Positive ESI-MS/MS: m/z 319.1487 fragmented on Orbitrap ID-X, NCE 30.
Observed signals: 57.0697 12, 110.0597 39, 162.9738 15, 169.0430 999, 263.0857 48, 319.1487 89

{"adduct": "[M+H]+", "candidate_formulas": "C14H23FN2O3S (+0.3 ppm), C15H27O3PS (-1.3 ppm), C25H18 (+1.8 ppm), C17H22N2O2S (+3.8 ppm), C13H22N2O7 (-4.0 ppm); 22 CHNOPSFCl formulas within 5 ppm", "formula": "C17H22N2O2S", "precursor_ion": "C17H23N2O2S+", "fragments": "263.0857 C13H15N2O2S+; 169.0430 C7H9N2OS+", "smiles": "O(CCSc1nc(=O)cc(C)[nH]1)c1ccc(C(C)(C)C)cc1"}
